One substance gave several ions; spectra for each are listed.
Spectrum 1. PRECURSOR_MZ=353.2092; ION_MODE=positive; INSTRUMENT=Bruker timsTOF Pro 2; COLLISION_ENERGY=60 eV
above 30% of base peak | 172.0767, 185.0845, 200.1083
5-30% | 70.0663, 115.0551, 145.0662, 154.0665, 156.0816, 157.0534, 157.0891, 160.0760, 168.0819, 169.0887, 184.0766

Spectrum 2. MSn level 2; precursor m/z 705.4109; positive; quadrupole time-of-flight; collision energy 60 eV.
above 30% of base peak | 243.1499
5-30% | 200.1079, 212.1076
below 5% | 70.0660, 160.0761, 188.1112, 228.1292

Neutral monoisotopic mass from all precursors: 352.2019 from 353.2092 as [M+H]+, 352.2018 from 705.4109 as [2M+H]+.
Q: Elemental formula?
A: C19H24N6O
Q: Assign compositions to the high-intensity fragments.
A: from the [M+H]+ precursor, 200.1083 C13H14NO+, 172.0767 C11H10NO+, 157.0891 C11H11N+, 154.0665 C11H8N+, 145.0662 C10H9O+
Q: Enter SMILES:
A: COc1ccc2[nH]cc(C3CCN(Cc4nnnn4C4CC4)CC3)c2c1
